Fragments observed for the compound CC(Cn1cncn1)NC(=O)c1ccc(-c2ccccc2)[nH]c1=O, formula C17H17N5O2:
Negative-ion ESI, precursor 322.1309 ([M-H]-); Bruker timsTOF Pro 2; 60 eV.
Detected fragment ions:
strong (>30%): 68.0260 [C2H2N3-]
medium (5-30%): 170.0611 [C11H8NO-] 195.0571 [C12H7N2O-]
Ion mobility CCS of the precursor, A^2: 181.6
